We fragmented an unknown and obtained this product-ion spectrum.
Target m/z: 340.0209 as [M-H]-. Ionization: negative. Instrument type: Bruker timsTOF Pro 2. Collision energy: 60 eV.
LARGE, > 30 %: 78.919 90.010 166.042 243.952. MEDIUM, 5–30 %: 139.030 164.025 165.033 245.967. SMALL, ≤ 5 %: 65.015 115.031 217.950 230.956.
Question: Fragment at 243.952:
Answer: C10H3BrN3-
Question: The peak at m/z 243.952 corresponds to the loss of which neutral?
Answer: C5H8N2
Question: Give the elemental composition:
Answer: C15H12BrN5
Question: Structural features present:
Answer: aniline nitrogen, nitrile, benzene ring, pyridine, pyrazole, aryl bromide
Question: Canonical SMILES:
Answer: Cn1nccc1CNc1c(C#N)cnc2c(Br)cccc12
Question: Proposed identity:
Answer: 8-bromo-4-{[(1-methyl-1H-pyrazol-5-yl)methyl]amino}quinoline-3-carbonitrile
